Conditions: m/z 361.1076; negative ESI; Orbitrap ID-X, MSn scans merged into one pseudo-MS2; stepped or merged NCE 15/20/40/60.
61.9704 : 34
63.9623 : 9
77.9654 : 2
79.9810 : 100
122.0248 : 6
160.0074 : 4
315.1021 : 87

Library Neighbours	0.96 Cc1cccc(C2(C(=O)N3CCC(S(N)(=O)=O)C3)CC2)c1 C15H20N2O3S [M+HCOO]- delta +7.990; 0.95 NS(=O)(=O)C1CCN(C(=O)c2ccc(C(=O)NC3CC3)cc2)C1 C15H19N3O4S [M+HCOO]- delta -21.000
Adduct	[M+HCOO]-
Formula	C13H20N2O5S
Fragments	315.1021 C13H19N2O5S-; 79.9810 H2NO2S-; 61.9704 NOS-
Rdbe	5
Smiles	CCC1(NC(=O)c2cc(S(N)(=O)=O)c(C)o2)CCOCC1
